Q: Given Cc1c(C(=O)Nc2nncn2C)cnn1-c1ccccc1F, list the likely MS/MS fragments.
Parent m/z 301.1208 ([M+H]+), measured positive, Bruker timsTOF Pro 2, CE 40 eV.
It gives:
#m/z, Abundance
134.0401, 0.05
136.0556, 0.06
148.0561, 0.04
151.0669, 0.03
155.0606, 0.04
175.0666, 0.05
203.0618, 1.00
